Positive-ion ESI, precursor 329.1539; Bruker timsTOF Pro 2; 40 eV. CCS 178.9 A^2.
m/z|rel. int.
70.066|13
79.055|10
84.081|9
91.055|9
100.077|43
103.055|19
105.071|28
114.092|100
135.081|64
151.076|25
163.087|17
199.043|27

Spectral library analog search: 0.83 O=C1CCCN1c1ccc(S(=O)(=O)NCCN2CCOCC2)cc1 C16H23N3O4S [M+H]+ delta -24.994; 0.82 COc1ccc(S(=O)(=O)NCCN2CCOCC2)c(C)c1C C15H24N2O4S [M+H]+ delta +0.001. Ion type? [M+H]+. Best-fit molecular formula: C15H24N2O4S. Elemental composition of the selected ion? C15H25N2O4S+. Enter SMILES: CCc1cc(S(=O)(=O)NCCN2CCOCC2)ccc1OC.
